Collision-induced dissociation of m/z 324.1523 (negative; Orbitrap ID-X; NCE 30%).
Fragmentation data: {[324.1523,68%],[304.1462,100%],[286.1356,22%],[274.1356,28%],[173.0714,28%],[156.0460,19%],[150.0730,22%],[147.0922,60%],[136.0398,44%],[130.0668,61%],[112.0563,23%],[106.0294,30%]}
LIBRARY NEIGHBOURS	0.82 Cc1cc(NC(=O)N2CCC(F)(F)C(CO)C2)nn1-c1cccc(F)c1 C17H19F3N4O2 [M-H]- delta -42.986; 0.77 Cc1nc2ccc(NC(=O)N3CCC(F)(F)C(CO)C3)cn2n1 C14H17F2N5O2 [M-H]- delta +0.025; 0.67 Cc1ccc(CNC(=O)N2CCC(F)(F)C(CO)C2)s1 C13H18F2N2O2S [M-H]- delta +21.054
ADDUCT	[M-H]-
FORMULA	C16H21F2N3O2
FRAGMENTS	304.1462 C16H19FN3O2-, 274.1356 C15H17FN3O-, 173.0714 C10H9N2O-, 147.0922 C9H11N2-, 136.0398 C7H6NO2-
NEUTRAL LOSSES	FH (hydrogen fluoride) to 304.1462
SMILES	O=C(Nc1cnc2c(c1)CCCC2)N1CCC(F)(F)C(CO)C1
